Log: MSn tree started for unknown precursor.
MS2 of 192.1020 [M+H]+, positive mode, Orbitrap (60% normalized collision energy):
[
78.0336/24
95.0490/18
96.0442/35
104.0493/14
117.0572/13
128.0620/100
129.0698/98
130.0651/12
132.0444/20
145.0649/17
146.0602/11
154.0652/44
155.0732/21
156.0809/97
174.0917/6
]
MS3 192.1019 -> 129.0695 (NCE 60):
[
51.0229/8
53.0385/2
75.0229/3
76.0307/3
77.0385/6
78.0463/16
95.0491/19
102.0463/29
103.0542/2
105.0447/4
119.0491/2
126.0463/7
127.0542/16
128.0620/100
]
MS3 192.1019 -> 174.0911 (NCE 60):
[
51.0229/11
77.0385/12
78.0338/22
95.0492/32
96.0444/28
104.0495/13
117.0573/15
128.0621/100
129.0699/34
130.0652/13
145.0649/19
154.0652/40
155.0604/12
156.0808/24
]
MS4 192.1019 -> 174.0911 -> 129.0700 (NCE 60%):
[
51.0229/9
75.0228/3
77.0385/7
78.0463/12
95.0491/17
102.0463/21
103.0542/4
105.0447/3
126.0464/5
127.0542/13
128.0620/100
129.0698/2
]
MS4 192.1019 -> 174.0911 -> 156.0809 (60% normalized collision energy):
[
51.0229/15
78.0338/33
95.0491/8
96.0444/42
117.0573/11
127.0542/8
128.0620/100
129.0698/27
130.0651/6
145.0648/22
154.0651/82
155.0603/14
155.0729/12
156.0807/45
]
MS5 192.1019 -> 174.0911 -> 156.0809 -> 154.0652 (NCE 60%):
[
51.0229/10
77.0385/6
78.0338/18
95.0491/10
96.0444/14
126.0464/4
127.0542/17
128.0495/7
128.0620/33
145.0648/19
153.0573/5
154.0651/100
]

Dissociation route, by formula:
C11H14NO2+ -(CH5NO2)-> C10H9+
C11H14NO2+ -(H2O)-> C11H12NO+ -(CH3NO)-> C10H9+
C11H14NO2+ -(H2O)-> C11H12NO+ -(H2O)-> C11H10N+ -(H2)-> C11H8N+
FORMULA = C11H13NO2
SMILES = O=C(O)c1ccccc1N1CCCC1
